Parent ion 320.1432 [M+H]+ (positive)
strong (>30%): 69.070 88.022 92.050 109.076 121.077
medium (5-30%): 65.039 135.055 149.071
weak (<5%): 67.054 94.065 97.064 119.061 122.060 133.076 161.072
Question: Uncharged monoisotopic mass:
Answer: 319.1354
Question: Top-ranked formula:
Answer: C16H21N3O2S
Question: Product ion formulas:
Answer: 121.077 C7H9N2+, 109.076 C6H9N2+, 92.050 C6H6N+, 88.022 C3H6NS+, 69.070 C5H9+
Question: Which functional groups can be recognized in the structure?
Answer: amide, thioether, pyridine
Question: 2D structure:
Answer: Cc1cccc(NC(=O)C2CSCN2C(=O)C2CCCC2)n1
Question: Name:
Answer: 3-cyclopentanecarbonyl-N-(6-methylpyridin-2-yl)-1,3-thiazolidine-4-carboxamide
Question: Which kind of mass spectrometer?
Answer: Bruker timsTOF Pro 2
Question: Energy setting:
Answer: 60 eV
Question: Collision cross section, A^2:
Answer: 176.1
